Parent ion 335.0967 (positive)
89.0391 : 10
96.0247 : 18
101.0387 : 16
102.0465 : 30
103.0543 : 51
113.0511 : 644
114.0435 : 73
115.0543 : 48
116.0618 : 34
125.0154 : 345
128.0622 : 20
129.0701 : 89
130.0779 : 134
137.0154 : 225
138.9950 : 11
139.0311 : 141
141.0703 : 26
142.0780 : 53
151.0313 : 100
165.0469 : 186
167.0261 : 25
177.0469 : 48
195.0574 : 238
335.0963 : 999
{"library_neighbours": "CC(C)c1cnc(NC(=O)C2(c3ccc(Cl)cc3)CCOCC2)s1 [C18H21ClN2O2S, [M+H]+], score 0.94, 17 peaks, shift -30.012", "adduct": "[M+H]+", "formula": "C17H16ClFN2O2", "diagnostic_ions": "125.0154 = chlorobenzyl", "smiles": "O=C(Nc1ccncc1F)C1(c2ccc(Cl)cc2)CCOCC1", "instrument": "Bruker timsTOF Pro 2", "collision_energy": "20/40/60 eV combined"}
